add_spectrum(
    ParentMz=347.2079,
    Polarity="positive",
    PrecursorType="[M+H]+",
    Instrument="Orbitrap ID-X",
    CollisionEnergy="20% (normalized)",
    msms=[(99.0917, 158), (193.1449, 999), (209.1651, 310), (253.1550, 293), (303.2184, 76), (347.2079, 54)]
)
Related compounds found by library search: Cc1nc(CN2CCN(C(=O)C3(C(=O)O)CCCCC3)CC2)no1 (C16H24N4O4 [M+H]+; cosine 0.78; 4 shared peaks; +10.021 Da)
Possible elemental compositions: C9H28FN8O3P (+0.1 ppm), C18H26N4O3 (+0.4 ppm), C13H29F3N4OS (-2.3 ppm); 17 CHNOPSFCl formulas within 5 ppm
Formula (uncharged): C18H26N4O3
Annotated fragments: 303.2184 C17H27N4O+, 253.1550 C13H21N2O3+, 209.1651 C12H21N2O+, 193.1449 C10H17N4+, 99.0917 C5H11N2+
Assigned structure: O=C(O)C(C(=O)N1CCN(CCc2cnccn2)CC1)C1CCCC1
